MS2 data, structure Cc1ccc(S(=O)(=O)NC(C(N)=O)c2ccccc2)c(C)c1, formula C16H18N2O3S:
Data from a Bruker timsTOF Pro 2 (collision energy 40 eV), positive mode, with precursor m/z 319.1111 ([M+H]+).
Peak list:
strong (>30%): 106.066 105.070
medium (5-30%): 134.060 103.055 79.055 77.039
weak (<5%): 169.032
CCS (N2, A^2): 170.0
